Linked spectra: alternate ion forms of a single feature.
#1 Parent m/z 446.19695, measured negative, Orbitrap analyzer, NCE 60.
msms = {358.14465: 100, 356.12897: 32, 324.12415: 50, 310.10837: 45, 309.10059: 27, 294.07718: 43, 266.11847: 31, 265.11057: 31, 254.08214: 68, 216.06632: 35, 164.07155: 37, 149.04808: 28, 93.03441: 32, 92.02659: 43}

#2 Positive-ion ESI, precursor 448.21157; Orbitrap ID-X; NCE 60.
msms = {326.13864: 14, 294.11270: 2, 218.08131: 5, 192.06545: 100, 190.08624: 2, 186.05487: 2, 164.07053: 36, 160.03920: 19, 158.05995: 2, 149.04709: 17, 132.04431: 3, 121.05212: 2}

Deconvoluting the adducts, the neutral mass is 447.2042 from 446.19695 as [M-H]-, 447.2043 from 448.21157 as [M+H]+.
{"formula": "C27H29NO5", "fragments": "from the [M+H]+ precursor, 326.13864 C19H20NO4+; 192.06545 C10H10NO3+; 164.07053 C9H10NO2+; 160.03920 C9H6NO2+; 149.04709 C8H7NO2+", "name": "methyl 4-(4-ethoxyphenyl)-7-(4-methoxyphenyl)-2-methyl-5-oxo-1,4,5,6,7,8-hexahydroquinoline-3-carboxylate", "smiles": "O(CC)c1ccc(C2C(C(=O)OC)=C(C)NC3=C2C(=O)CC(c2ccc(OC)cc2)C3)cc1"}
